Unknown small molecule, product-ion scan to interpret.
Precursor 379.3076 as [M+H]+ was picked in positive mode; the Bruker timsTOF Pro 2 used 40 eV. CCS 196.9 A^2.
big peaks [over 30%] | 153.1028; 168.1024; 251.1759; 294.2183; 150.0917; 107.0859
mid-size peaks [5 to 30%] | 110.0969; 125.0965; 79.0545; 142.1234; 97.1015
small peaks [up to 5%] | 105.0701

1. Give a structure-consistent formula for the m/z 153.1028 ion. C8H13N2O+
2. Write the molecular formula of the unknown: C21H38N4O2
3. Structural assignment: CN1CCC(CNC(=O)N2CC3CCC2C(CO)C3)(N2CCCCC2)CC1
